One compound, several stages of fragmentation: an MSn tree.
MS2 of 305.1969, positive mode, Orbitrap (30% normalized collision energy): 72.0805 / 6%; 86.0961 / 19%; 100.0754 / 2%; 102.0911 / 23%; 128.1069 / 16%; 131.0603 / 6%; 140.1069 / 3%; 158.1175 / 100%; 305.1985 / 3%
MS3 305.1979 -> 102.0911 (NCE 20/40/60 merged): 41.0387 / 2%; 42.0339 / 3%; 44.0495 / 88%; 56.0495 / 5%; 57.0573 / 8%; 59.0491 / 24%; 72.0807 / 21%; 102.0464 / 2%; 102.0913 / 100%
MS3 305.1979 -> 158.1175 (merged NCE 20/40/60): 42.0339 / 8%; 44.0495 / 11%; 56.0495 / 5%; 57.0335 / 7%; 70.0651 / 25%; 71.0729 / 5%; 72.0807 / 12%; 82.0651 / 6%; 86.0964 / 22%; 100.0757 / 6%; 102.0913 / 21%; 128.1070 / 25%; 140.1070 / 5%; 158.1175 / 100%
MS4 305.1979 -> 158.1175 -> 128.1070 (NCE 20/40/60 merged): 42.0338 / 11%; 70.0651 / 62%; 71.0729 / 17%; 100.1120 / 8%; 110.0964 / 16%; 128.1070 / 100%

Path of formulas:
C16H25N4O2+ -(C11H13N3O)-> C5H12NO+
C16H25N4O2+ -(C8H9N3)-> C8H16NO2+ -(CH2O)-> C7H14NO+
ADDUCT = [M+H]+
FORMULA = C16H24N4O2
SMILES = CC1COCC(CO)(CNCc2cccc3[nH]ncc23)N1C
